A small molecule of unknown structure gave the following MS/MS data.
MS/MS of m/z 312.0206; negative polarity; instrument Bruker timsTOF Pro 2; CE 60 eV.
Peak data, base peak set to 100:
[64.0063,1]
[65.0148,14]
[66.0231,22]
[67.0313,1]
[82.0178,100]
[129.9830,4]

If [M-H]- is correct, the neutral compound is 312.0206 + 1.0073 = 313.0279 Da.
Mass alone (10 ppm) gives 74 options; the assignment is C12H12ClN3O3S, error -2.9 ppm, RDBE 8.
Interpreting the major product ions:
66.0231 C3H2N2-, loss of C9H9ClNO3S
65.0148 C3HN2-, loss of C9H10ClNO3S
Substructure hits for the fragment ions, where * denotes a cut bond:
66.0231 *c1c[nH]cn1
65.0148 *c1c[nH]cn1
The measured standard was 8-chloro-4-(1H-imidazole-4-sulfonyl)-2-methyl-3,4-dihydro-2H-1,4-benzoxazine (C12H12ClN3O3S), SMILES c1ccc(Cl)c2c1N(S(=O)(=O)c1c[nH]cn1)CC(C)O2.
